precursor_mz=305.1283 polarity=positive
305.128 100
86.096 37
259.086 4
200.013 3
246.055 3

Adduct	[M+H]+
Formula	C11H20N4O4S
Neutral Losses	C2H6O (ethanol) to 259.086
Groups	ester, tertiary amine, sulfonamide, pyrazole
Smiles	CCOC(=O)c1cn[nH]c1S(=O)(=O)NCCN(C)CC
Instrument	Orbitrap ID-X
Collision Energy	NCE 20%
